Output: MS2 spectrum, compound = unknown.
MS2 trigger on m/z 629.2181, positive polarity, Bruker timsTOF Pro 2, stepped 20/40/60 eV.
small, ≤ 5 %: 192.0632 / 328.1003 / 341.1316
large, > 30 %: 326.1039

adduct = [2M+Na]+
fragments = 326.1039 C13H21NNaO5S+, 192.0632 C8H11NNaO3+
formula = C13H21NO5S
rdbe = 4
groups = carboxylic acid, amide, sulfone, pyrrolidine
smiles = O=C(O)C1CCCN1C(=O)CCS(=O)(=O)C1CCCC1
